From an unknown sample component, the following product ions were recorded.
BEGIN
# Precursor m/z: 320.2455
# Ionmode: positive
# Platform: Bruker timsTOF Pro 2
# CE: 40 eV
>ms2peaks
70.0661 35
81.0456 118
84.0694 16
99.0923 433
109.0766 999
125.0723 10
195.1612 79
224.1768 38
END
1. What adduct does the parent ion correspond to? [M+H]+
2. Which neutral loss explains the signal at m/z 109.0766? C11H21N3O
3. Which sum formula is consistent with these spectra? C17H29N5O
4. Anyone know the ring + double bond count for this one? 6
5. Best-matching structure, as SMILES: C1CCCCC1NC(=O)N1CCN(Cc2nccn2CC)CC1
